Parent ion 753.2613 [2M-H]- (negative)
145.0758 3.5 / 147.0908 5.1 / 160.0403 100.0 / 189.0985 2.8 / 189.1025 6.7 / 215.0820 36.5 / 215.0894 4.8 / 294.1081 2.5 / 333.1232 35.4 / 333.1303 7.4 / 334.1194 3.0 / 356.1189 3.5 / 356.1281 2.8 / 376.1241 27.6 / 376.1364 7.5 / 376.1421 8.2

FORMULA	C19H18F3N3O2
SMILES	CC(=O)Nc1cccc2c1CCN(C(=O)Nc1ccc(C(F)(F)F)cc1)C2
INSTRUMENT	Bruker timsTOF Pro 2
COLLISION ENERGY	60 eV
CCS	257.9
